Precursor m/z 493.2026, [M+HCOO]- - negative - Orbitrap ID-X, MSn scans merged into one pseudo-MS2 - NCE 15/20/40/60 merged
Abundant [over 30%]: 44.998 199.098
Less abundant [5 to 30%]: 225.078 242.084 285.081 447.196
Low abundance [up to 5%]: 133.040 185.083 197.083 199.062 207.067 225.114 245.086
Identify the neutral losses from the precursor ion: CH2O2 (formic acid from the adduct) to 447.196
Top-ranked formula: C24H28N6OS
Translate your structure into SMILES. O=C(Cn1ccnc1-c1ccnc(N2CCSCC2)c1)N1CCN(c2ccccc2)CC1
Common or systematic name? 1-(4-PHENYLPIPERAZIN-1-YL)-2-{2-[2-(THIOMORPHOLIN-4-YL)PYRIDIN-4-YL]-1H-IMIDAZOL-1-YL}ETHAN-1-ONE
